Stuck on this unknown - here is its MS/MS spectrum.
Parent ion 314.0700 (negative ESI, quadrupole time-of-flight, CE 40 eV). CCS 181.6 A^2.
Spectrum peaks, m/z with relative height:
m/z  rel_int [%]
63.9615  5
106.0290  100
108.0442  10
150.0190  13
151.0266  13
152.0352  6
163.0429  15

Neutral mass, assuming [M-H]-: 314.0700 + 1.0073 = 315.0773 Da.
Of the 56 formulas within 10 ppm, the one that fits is C13H17NO6S (-1.2 ppm, RDBE 6).
Peak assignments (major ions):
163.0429 C6H11O3S-, loss of C7H5NO3
152.0352 C7H6NO3-, loss of C6H10O3S
150.0190 C7H4NO3-, loss of C6H12O3S
108.0442 C6H6NO-, loss of C7H10O5S
106.0290 C6H4NO-, loss of C7H12O5S
63.9615 O2S-, loss of C13H16NO4
Matched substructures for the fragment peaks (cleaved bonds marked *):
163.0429 *S(=O)(=O)CC1CCCCO1
152.0352 *Nc1ccc(C(=O)O)cc1O
150.0190 *Nc1ccc(C(=O)O)cc1O
108.0442 *Nc1ccc(*)cc1O
Output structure O=C(O)c1ccc(NS(=O)(=O)CC2CCCCO2)c(O)c1, formula C13H17NO6S.
